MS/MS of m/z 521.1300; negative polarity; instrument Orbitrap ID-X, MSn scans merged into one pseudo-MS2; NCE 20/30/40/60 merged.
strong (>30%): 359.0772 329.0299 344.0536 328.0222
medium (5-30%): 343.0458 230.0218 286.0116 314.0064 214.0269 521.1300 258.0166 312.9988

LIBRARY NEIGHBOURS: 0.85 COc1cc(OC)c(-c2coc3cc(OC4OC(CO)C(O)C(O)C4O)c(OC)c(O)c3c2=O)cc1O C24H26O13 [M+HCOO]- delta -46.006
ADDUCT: [M-H]-
FORMULA: C24H26O13
NP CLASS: Shikimates and Phenylpropanoids; Isoflavonoids; Isoflavones
SMILES: COc1cc(-c2coc3cc(OC4OC(CO)C(O)C(O)C4O)c(OC)c(O)c3c2=O)cc(O)c1OC
NAME: Iridin
